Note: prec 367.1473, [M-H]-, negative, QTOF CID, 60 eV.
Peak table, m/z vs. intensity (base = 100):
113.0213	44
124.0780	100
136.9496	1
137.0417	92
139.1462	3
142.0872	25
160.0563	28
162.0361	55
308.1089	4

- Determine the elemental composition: C18H22F2N2O4
- Output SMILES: CC(=O)NC(CC(=O)NC1CCC(C(=O)O)CC1)c1ccc(F)cc1F
